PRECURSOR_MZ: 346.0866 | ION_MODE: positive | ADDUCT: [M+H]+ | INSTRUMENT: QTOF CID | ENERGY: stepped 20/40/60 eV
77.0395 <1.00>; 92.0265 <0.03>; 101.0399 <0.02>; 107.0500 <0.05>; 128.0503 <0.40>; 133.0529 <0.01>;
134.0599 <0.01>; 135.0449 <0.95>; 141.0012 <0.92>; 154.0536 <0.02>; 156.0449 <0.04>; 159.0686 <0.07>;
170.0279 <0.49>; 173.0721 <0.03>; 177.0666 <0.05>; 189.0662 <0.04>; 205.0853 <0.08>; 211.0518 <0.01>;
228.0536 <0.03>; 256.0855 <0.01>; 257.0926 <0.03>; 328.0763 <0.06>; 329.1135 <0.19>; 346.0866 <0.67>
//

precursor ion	C16H16N3O4S+
formula	C16H15N3O4S
rdbe	11
groups	methoxy; sulfonamide; benzene ring
smiles	COc1ccc(-c2nc(CNS(=O)(=O)c3ccccc3)no2)cc1
name	N-{[5-(4-methoxyphenyl)-1,2,4-oxadiazol-3-yl]methyl}benzenesulfonamide
